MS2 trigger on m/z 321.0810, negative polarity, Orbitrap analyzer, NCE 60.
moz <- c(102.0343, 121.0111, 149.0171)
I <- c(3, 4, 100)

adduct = [M-H]-
formula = C17H14N4OS
fragments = 149.0171 C7H5N2S-
smiles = N#Cc1cccc(C(=O)NCCn2ccc(-c3cccs3)n2)c1
